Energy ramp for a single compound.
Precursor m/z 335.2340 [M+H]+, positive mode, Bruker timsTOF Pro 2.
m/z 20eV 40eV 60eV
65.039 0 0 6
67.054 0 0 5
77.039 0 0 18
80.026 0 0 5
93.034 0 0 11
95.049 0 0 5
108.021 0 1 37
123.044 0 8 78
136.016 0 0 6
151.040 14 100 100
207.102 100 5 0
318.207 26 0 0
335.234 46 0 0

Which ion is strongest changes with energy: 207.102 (C12H15O3+) at the low end, 151.040 (C8H7O3+) at the high end.
Which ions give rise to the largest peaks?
318.207 C19H28NO3+; 207.102 C12H15O3+; 151.040 C8H7O3+; 123.044 C7H7O2+; 93.034 C6H5O+; 77.039 C6H5+
Empirical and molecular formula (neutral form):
C19H30N2O3
Report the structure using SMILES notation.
COc1cc(C(=O)N2CCCC(C(C)N)C2)ccc1OCC(C)C
What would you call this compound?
1-{1-[3-methoxy-4-(2-methylpropoxy)benzoyl]piperidin-3-yl}ethan-1-amine
